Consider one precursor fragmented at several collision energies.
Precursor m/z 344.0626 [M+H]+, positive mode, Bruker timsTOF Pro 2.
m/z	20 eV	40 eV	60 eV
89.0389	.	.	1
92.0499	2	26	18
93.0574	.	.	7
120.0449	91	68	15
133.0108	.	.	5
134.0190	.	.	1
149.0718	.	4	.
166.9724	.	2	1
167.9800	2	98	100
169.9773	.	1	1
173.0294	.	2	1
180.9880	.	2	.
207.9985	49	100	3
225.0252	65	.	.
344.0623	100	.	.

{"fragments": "225.0252 C10H10ClN2S+, 207.9985 C10H7ClNS+, 120.0449 C7H6NO+, 92.0499 C6H6N+", "formula": "C17H14ClN3OS", "smiles": "c1cc(Cl)ccc1-c1csc(CNC(=O)Cc2cccnc2)n1"}
